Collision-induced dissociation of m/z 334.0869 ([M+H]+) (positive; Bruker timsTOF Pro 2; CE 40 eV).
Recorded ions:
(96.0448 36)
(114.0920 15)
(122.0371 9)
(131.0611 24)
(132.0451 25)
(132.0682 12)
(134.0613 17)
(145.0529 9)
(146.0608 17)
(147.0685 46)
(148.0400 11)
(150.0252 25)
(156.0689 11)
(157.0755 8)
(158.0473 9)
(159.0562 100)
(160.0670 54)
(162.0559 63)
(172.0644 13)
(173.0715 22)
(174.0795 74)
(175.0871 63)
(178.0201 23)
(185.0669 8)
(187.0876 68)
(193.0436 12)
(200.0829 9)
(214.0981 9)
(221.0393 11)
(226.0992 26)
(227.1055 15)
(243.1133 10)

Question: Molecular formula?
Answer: C15H15N3O4S
Question: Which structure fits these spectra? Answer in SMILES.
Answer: COc1ccc(-n2ccnc2S(=O)(=O)Cc2cc(C)on2)cc1
